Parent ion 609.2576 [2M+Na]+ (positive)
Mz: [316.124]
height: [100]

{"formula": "C15H17F2N3O", "fragments": "316.124 C15H17F2N3NaO+", "instrument": "Bruker timsTOF Pro 2", "collision_energy": "40 eV", "ccs": "250.1"}
